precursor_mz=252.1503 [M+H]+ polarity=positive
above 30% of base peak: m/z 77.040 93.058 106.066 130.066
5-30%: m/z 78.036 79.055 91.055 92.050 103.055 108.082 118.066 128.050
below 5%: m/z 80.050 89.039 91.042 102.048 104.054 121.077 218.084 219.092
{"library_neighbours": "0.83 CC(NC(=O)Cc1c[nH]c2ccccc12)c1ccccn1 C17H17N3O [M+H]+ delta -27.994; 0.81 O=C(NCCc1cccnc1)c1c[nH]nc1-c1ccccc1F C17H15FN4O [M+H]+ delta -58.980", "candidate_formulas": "C16H17N3 (+3.1 ppm), C6H15F2N9 (+4.7 ppm), C8H21N5O2S (+5.7 ppm); 8 CHNOPSFCl formulas within 10 ppm", "formula": "C16H17N3", "fragments": "130.066 C9H8N+, 106.066 C7H8N+, 77.040 C6H5+", "diagnostic_ions": "77.040 = phenyl", "groups": "secondary amine; benzene ring; pyridine; indole", "smiles": "Cc1ncccc1CNCc1cc2ccccc2[nH]1", "instrument": "Bruker timsTOF Pro 2", "collision_energy": "60 eV", "ccs": "152.0"}
